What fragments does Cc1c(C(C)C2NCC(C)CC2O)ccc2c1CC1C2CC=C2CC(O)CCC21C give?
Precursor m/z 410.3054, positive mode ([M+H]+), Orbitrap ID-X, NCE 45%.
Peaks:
strong [30-100%]: m/z 84.0804; 295.2062; 114.0910
medium [5-30%]: m/z 142.1226; 171.1161; 157.1011; 124.1116; 410.3058; 85.0648
